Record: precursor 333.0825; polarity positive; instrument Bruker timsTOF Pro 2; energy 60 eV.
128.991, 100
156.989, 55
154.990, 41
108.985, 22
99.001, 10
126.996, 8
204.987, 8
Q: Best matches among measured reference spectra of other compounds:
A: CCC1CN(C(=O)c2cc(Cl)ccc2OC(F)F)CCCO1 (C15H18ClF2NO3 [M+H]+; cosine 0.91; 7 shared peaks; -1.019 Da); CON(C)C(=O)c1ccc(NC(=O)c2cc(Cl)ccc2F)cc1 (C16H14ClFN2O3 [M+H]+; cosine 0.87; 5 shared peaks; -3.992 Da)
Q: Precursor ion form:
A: [M+H]+
Q: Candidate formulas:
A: C14H15ClF2N2O3 (+3.9 ppm), C14H18Cl2F4 (+9.2 ppm), C15H10F2N4O3 (+9.4 ppm); 90 CHNOPSFCl formulas within 10 ppm
Q: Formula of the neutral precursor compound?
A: C14H15ClF2N2O3
Q: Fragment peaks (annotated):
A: 204.987 C8H4ClF2O2+
Q: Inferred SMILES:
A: O=C1CCCC(CNC(=O)c2cc(Cl)ccc2OC(F)F)N1
Q: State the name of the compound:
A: 5-chloro-2-(difluoromethoxy)-N-{[(2R)-6-oxopiperidin-2-yl]methyl}benzamide
